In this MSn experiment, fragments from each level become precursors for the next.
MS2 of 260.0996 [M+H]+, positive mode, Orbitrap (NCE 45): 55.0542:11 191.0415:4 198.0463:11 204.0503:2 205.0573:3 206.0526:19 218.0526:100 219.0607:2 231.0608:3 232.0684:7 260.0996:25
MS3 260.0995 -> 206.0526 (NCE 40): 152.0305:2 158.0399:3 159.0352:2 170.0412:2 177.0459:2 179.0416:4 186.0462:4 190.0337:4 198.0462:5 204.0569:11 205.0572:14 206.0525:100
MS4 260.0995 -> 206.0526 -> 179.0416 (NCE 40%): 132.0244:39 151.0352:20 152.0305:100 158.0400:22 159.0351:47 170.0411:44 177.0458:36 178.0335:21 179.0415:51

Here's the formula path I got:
C14H12F2N3+ -(C4H6)-> C10H6F2N3+ -(CHN)-> C9H5F2N2+
Formula	C14H11F2N3
Smiles	N#Cc1cnc2c(F)cc(F)cc2c1N1CCCC1
